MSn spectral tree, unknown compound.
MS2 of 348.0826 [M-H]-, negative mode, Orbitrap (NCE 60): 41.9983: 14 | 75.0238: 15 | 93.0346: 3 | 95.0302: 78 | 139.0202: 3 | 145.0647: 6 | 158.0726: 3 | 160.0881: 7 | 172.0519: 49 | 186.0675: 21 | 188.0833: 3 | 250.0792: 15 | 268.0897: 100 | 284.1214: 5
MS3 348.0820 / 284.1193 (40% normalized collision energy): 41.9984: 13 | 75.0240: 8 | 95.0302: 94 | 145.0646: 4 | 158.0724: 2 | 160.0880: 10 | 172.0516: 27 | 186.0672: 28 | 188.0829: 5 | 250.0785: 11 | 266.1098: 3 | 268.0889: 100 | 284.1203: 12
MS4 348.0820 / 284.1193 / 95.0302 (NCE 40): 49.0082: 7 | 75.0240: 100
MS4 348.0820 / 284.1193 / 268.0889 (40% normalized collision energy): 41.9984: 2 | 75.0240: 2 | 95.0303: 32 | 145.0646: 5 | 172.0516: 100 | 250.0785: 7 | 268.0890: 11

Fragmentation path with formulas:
C16H15FN3O3S-, minus O2S gives C16H15FN3O-, minus C10H11N3O gives C6H4F-
C16H15FN3O3S-, minus O2S gives C16H15FN3O-, minus CH4 gives C15H11FN3O-
{"formula": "C16H16FN3O3S", "smiles": "Cc1cc2c(cc1NC(=O)c1cccc(F)c1)N(C)S(=O)(=O)N2C"}
